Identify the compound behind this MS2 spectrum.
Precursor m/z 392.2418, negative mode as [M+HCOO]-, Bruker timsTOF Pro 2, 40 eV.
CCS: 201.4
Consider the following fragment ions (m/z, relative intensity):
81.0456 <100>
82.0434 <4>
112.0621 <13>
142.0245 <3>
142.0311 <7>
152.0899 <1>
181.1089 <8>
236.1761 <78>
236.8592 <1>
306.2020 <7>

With [M+HCOO]- as the ion type, we get M = 392.2418 - 44.9982 = 347.2436.
Accurate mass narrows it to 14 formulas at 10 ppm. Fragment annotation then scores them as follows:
C17H29N7O +0.7 ppm, 99%
C14H30FN7O2 -2.6 ppm, 99%
C17H34FN3OS +8.5 ppm, 99%
Tie-break: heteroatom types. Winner C17H29N7O (+0.7 ppm, RDBE 7); runner-up C14H30FN7O2 needs more element kinds.
Identify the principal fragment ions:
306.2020 C14H24N7O-, loss of C4H6O2
236.1761 C13H22N3O-, loss of C5H8N4O2
112.0621 C3H6N5-, loss of C15H24N2O3
81.0456 C4H5N2-, loss of C14H25N5O3
Give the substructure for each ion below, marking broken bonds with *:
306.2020 *n1nnnc1C(C)NC(=O)NC1CCN(CC2CCCC2)C1
236.1761 *C(C)NC(=O)NC1CCN(CC2CCCC2)C1
112.0621 *NC(C)c1nnnn1*
81.0456 *NC1CCN(*)C1
Solution: 3-[1-(cyclopentylmethyl)pyrrolidin-3-yl]-1-[1-(1-cyclopropyl-1H-1,2,3,4-tetrazol-5-yl)ethyl]urea (C17H29N7O), SMILES N(C(=O)NC(C)c1nnnn1C1CC1)C1CCN(CC2CCCC2)C1.
